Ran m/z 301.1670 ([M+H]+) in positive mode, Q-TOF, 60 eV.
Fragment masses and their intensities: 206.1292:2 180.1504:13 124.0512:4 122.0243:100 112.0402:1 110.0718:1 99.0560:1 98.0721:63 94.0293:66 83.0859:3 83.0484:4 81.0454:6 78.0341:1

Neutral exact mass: 300.1586
Which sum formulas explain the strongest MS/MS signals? 180.1504 C10H18N3+, 124.0512 C5H6N3O+, 122.0243 C6H4NO2+, 98.0721 C4H8N3+, 94.0293 C5H4NO+, 81.0454 C4H5N2+
m/z 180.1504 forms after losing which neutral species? C6H3NO2
Best-fit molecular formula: C16H20N4O2
Suggested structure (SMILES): Cn1nc(C2CCCCC2)cc1NC(=O)c1cccnc1O
